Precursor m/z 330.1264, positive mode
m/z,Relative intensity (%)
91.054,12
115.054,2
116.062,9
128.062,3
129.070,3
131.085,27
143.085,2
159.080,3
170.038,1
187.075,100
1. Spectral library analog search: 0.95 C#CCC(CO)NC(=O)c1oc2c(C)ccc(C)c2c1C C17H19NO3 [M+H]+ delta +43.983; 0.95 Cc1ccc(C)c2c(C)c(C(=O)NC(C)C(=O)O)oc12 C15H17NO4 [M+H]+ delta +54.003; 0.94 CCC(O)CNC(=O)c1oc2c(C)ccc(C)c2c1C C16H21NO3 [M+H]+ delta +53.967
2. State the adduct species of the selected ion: [M+H]+
3. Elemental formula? C17H19N3O2S
4. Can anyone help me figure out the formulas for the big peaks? 187.075 C12H11O2+; 131.085 C10H11+; 116.062 C9H8+
5. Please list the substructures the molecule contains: amide, benzene ring, furan
6. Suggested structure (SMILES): CCCc1nnc(NC(=O)c2oc3cc(C)c(C)cc3c2C)s1
7. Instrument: Orbitrap ID-X
8. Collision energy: 60% (normalized)
